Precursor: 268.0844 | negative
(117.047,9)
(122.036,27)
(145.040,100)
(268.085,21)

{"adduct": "[M-H]-", "neutral_mass": "269.0913", "formula": "C13H11N5O2", "smiles": "c1nccnc1C(=O)NCc1ccc2[nH]c(=O)[nH]c2c1", "name": "N-[(2-oxo-2,3-dihydro-1H-1,3-benzodiazol-5-yl)methyl]pyrazine-2-carboxamide", "instrument": "Bruker timsTOF Pro 2", "collision_energy": "20/40/60 eV combined", "ccs": "169.9"}
